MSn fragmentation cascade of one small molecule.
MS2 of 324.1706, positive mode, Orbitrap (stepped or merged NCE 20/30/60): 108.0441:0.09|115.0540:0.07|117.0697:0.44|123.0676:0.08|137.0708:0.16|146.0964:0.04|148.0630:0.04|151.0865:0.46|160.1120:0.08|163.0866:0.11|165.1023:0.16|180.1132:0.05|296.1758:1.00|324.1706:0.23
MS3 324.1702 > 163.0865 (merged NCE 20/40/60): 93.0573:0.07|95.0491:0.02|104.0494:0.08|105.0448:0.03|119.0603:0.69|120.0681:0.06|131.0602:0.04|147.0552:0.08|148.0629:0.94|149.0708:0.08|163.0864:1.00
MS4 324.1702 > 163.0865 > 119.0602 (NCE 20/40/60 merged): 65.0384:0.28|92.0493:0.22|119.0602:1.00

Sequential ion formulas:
C19H22N3O2+ -(C10H11NO)-> C9H11N2O+ -(C2H4O)-> C7H7N2+
1. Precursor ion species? [M+H]+
2. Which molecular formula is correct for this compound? C19H21N3O2
3. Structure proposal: COc1cc(N2CCN(C3Cc4ccccc4C3)CC2=O)ccn1
